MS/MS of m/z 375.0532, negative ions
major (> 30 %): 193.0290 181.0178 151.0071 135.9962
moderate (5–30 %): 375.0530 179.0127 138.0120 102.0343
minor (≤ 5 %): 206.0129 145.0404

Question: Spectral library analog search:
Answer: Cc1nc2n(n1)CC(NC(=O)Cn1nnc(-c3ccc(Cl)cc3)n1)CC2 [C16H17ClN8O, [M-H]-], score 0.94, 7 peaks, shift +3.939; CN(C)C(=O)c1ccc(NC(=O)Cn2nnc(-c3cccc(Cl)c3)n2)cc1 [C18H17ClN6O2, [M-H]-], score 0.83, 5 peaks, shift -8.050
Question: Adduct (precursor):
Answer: [M-H]-
Question: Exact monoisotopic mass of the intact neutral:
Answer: 376.0606
Question: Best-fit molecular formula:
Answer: C16H14Cl2N6O
Question: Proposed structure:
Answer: CC(NC(=O)Cn1nnc(-c2ccc(Cl)cc2)n1)c1ccc(Cl)cn1
Question: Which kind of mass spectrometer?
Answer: Bruker timsTOF Pro 2
Question: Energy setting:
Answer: stepped 20/40/60 eV
Question: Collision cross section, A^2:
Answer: 191.0
